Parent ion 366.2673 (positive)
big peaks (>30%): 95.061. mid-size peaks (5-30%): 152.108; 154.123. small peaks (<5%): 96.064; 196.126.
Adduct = [M+H]+
Candidate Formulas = C19H32FN5O (+2.6 ppm), C18H36FNO5 (+6.2 ppm), C19H37F2NOS (+9.9 ppm); 16 CHNOPSFCl formulas within 10 ppm
Formula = C19H32FN5O
Precursor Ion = C19H33FN5O+
Rdbe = 6
Groups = secondary amine, tertiary amine, piperidine, pyrrolidine, pyrazole
Smiles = n1cc(CN2CC(F)CC2CNC2CCN(C3CCOC3)CC2)cn1C
Instrument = Bruker timsTOF Pro 2
Collision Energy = 40 eV
Ccs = 183.1
